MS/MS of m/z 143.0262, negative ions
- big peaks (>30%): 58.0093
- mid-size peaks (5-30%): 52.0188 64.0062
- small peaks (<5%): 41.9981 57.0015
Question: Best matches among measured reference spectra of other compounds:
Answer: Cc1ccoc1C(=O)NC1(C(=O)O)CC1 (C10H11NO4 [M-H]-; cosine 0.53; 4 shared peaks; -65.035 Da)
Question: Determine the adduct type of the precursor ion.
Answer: [M-H]-
Question: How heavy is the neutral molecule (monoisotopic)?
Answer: 144.0335
Question: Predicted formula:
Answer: C5H5FN2O2
Question: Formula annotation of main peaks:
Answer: 64.0062 C3N2-
Question: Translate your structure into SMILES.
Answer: Cc1[nH]nc(C(=O)O)c1F
Question: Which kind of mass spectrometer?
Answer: Orbitrap ID-X
Question: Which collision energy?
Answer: NCE 60
